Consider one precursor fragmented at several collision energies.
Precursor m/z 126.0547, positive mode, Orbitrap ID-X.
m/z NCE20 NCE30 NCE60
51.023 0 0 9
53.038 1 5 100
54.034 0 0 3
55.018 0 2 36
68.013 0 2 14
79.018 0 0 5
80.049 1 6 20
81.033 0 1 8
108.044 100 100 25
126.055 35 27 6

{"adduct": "[M+H]+", "fragments": "108.044 C6H6NO+; 80.049 C5H6N+", "formula": "C6H7NO2", "smiles": "OCc1ccc(O)cn1", "name": "6-(hydroxymethyl)pyridin-3-ol", "reported_from": "Codonopsis pilosula"}
